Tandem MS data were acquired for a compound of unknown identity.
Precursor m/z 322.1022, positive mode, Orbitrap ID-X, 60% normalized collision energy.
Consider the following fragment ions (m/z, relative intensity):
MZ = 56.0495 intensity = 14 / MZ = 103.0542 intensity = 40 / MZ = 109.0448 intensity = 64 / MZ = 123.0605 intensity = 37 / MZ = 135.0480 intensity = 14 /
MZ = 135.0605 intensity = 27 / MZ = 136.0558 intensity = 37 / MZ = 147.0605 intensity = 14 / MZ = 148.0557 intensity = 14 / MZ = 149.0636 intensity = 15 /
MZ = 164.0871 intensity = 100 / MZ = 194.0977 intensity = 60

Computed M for [M+H]+: 322.1022 - 1.0073 = 321.0949
formula_candidates=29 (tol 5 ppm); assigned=C15H16FN3O2S; error=+0.6 ppm; rdbe=9
Peak-by-peak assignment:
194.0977 C11H13FNO+, loss of C4H4N2OS
164.0871 C10H11FN+, loss of C5H6N2O2S
136.0558 C8H7FN+, loss of C7H10N2O2S
135.0605 C9H8F+, loss of C6H9N3O2S
123.0605 C8H8F+, loss of C7H9N3O2S
109.0448 C7H6F+, loss of C8H11N3O2S; fluorobenzyl
103.0542 C8H7+, loss of C7H10FN3O2S
The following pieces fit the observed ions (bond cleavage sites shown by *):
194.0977 *CN1CCOC(c2cccc(F)c2)C1
123.0605 *CC(*)c1cccc(F)c1
109.0448 *C(*)c1cccc(F)c1
This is 2-[2-(3-fluorophenyl)morpholin-4-yl]-N-(1,3-thiazol-2-yl)acetamide (C15H16FN3O2S): O=C(CN1CCOC(c2cccc(F)c2)C1)Nc1nccs1
